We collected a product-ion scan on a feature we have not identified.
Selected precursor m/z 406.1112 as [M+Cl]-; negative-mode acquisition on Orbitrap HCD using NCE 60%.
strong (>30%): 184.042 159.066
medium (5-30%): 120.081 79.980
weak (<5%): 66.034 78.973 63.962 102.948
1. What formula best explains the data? C18H21N5O2S
2. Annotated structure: Cc1ccc(C)c(S(=O)(=O)NCCNc2ccc(-n3cccc3)nn2)c1
